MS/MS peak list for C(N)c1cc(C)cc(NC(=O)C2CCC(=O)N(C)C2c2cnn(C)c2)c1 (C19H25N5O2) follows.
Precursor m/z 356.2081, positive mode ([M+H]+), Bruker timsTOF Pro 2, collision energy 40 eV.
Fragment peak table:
- INTENSE: 178.098 [C9H12N3O+] 192.114 [C10H14N3O+] 220.109 [C11H14N3O2+] 189.067 [C10H9N2O2+] 121.077 [C7H9N2+] 266.130 [C16H16N3O+] 147.056 [C8H7N2O+] 124.088 [C6H10N3+] 238.135 [C15H16N3+]
- MODERATE: 264.114 [C16H14N3O+] 253.122 135.056 [C7H7N2O+] 280.145 [C17H18N3O+] 198.092 [C13H12NO+] 163.087 [C9H11N2O+] 161.072 [C9H9N2O+] 150.103 [C8H12N3+] 133.077 [C8H9N2+] 249.092 119.061 [C7H7N2+]
Ion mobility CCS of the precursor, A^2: 187.0
